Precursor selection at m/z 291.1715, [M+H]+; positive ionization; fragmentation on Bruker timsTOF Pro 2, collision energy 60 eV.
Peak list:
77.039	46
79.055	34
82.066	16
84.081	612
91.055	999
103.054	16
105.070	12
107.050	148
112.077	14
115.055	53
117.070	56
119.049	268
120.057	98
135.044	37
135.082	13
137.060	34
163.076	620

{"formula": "C16H22N2O3", "smiles": "O=C(NCCc1ccc2c(c1)OCCO2)C1CCCNC1"}
